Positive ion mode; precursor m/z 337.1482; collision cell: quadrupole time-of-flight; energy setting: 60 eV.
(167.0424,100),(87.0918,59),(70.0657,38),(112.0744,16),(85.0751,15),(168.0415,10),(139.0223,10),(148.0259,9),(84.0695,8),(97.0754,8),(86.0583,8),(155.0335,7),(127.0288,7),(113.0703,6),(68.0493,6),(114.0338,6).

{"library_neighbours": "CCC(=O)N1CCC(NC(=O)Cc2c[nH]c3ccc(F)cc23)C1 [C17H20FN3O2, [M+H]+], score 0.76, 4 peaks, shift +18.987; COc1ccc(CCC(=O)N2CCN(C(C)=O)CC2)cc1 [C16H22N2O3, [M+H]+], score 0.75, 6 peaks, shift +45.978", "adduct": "[M+H]+", "candidate_formulas": "C11H21F5N4S (+0.6 ppm), C16H18F2N4O2 (+3.4 ppm), C16H26F2OS2 (+4.8 ppm), C13H22ClF5N2 (+5.2 ppm); 52 CHNOPSFCl formulas within 10 ppm", "formula": "C16H18F2N4O2", "fragments": "167.0424 C8H5F2N2+; 139.0223 C7H3F2N+; 112.0744 C6H10NO+; 97.0754 C5H9N2+; 87.0918 C4H11N2+; 85.0751 C4H9N2+; 84.0695 C4H8N2+; 70.0657 C4H8N+", "smiles": "CC(=O)N1CCN(C(=O)CCNc2c(F)cc(C#N)cc2F)CC1"}
